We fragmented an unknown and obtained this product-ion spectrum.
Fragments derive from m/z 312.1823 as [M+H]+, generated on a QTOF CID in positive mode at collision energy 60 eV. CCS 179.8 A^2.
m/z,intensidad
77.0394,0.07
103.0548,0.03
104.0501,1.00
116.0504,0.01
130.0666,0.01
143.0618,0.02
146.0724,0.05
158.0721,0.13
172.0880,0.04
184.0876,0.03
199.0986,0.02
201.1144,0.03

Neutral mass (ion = [M+H]+): 312.1823 - 1.0073 = 311.1750 Da.
10 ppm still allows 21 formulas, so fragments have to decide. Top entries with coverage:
C17H21N5O +1.3 ppm, 100%
C14H22FN5O2 -2.3 ppm, 100%
C15H26N3O2P -4.0 ppm, 89%
C16H26ClN3O -4.6 ppm, 87%
C17H26FNOS +10.0 ppm, 95%
Coverage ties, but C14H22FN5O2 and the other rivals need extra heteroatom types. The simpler C17H21N5O is right (+1.3 ppm; RDBE 10).
Observed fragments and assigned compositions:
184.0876 C11H10N3+, loss of C6H12N2O
172.0880 C10H10N3+, loss of C7H12N2O
158.0721 C9H8N3+, loss of C8H14N2O
146.0724 C8H8N3+, loss of C9H14N2O
77.0394 C6H5+, loss of C11H17N5O; phenyl
Fragmentation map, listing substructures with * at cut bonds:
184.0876 *CCn1c(C*)nnc1-c1ccccc1
146.0724 *c1nnc(-c2ccccc2)n1*
77.0394 *c1ccccc1
Structure: O=C(NCC1CCC1)N1CCn2c(nnc2-c2ccccc2)C1 (C17H21N5O).
A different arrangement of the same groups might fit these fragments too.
